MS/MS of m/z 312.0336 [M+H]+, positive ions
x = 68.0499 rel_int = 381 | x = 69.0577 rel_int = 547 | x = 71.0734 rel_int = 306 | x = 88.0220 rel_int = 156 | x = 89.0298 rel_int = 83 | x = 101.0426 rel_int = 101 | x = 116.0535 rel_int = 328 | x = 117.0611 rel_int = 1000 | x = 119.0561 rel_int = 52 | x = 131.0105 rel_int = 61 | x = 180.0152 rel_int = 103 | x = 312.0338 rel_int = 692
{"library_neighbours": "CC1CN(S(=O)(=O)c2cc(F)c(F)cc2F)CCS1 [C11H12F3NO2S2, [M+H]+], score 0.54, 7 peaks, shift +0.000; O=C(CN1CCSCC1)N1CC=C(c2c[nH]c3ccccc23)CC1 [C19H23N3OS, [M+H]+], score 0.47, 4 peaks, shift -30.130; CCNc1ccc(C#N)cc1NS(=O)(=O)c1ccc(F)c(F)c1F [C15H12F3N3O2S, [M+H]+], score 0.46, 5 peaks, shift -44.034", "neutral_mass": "311.0262", "formula": "C11H12F3NO2S2", "name": "4-(2,4,5-trifluorobenzenesulfonyl)-1,4-thiazepane", "smiles": "O=S(=O)(c1cc(F)c(F)cc1F)N1CCCSCC1", "instrument": "Bruker timsTOF Pro 2", "collision_energy": "stepped 20/40/60 eV", "ccs": "156.0"}
